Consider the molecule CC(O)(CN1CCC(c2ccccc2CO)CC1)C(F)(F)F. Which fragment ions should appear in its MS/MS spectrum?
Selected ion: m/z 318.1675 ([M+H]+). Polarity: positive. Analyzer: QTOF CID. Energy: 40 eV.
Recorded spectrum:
{"msms": [[182.079, 1.00], [156.064, 0.15], [318.169, 0.11], [138.053, 0.08], [127.037, 0.06], [131.086, 0.05], [300.158, 0.04], [154.048, 0.04], [79.036, 0.03], [129.070, 0.03], [107.031, 0.03], [152.069, 0.03], [105.070, 0.02], [117.070, 0.02]]}
